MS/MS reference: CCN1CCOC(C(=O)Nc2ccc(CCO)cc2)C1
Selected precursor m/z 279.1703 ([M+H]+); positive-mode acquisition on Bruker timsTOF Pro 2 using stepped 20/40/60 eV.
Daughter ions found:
84.0812 <26> C5H10N+
86.0971 <14> C5H12N+
106.0648 <3> C7H8N+
114.0916 <100> C6H12NO+
149.0239 <3>
261.1558 <2>
279.1712 <96> C15H23N2O3+
